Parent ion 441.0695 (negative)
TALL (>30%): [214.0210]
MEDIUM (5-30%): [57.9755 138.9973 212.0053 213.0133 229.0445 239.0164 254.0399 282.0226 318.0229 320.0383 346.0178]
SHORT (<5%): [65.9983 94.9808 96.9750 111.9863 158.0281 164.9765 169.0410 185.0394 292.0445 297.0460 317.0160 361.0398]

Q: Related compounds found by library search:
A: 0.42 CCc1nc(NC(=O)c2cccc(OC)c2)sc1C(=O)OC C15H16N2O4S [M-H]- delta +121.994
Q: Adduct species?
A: [M-H]-
Q: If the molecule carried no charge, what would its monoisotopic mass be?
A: 442.0769
Q: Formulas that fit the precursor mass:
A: C20H18N4O4S2 (-0.4 ppm), C18H18ClF2N4O3P (-1.2 ppm), C17H22ClF2O7P (+1.8 ppm), C15H24ClF4O4PS (+2.3 ppm); 176 CHNOPSFCl formulas within 5 ppm
Q: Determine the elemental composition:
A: C20H18N4O4S2
Q: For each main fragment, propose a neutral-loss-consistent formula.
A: 254.0399 C13H8N3OS-, 229.0445 C12H9N2OS-, 138.9973 C5H3N2OS-
Q: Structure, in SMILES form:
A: N(C(=O)c1sc2nc3ccc(OC)cc3cc2c1N)c1nc(CC(=O)OCC)cs1
Q: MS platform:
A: Orbitrap ID-X
Q: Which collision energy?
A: NCE 60%
